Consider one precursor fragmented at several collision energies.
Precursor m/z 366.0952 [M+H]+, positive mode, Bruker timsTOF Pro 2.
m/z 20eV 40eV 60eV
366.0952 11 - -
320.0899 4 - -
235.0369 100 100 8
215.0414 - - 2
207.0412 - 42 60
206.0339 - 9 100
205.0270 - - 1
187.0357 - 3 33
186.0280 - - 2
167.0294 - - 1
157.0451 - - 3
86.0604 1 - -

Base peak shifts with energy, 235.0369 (C13H6F3O+) first, then 206.0339 (C12H5F3+) at the top of the ramp.
FORMULA: C18H14F3NO4
SMILES: O=C(O)C1CN(C(=O)c2ccc(-c3cc(F)c(F)c(F)c3)cc2)CCO1
NAME: 4-{3',4',5'-trifluoro-[1,1'-biphenyl]-4-carbonyl}morpholine-2-carboxylic acid
